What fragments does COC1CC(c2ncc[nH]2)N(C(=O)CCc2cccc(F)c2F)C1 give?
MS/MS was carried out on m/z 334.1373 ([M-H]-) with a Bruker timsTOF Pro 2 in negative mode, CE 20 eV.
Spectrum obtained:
mz 334.138 abund 0.96 (C17H18F2N3O2-); mz 314.130 abund 0.09 (C17H17FN3O2-); mz 302.111 abund 1.00 (C16H14F2N3O-); mz 282.105 abund 0.32 (C16H13FN3O-); mz 262.099 abund 0.35 (C16H12N3O-); mz 166.098 abund 0.55 (C8H12N3O-); mz 164.052 abund 0.34 (C9H7FNO-); mz 134.072 abund 0.27 (C7H8N3-).
Ion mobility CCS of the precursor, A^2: 175.2
